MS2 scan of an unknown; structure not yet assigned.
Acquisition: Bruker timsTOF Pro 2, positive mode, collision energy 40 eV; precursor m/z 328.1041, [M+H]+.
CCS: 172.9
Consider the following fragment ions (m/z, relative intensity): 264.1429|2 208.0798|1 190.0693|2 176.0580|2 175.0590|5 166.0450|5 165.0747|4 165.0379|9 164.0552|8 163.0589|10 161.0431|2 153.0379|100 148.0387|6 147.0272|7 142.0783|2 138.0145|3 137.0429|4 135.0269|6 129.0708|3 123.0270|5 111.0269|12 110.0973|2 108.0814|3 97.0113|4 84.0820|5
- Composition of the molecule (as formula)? C15H21NO3S2
- SMILES: S(=O)(=O)(N1CCC2(CC1)OCCc1ccsc12)C1(C)CC1
- Name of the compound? 1-[(1-methylcyclopropyl)sulfonyl]-4',5'-dihydrospiro[piperidine-4,7'-thieno[2,3-c]pyran]
